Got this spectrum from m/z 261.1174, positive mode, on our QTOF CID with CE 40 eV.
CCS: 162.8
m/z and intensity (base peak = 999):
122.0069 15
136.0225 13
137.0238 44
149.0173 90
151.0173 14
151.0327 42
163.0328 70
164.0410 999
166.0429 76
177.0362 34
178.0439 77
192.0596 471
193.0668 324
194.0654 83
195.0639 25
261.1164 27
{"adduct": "[M+H]+", "neutral_mass": "260.1096", "precursor_ion": "C13H17N4S+", "formula": "C13H16N4S", "groups": "nitrile, thiophene, pyrimidine", "smiles": "N#CC(C)(C)CNc1ncnc2sc(CC)cc12"}
